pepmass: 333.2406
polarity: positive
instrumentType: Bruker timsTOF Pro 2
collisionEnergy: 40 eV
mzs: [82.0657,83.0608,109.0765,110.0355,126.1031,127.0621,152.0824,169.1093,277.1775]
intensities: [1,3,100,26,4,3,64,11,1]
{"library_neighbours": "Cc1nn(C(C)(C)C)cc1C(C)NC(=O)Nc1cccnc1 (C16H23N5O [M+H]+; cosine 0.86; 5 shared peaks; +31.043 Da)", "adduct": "[M+H]+", "formula": "C17H28N6O", "smiles": "CCCn1cc(NC(=O)NC(C)c2cn(C(C)(C)C)nc2C)cn1", "name": "1-[1-(1-tert-butyl-3-methyl-1H-pyrazol-4-yl)ethyl]-3-(1-propyl-1H-pyrazol-4-yl)urea"}
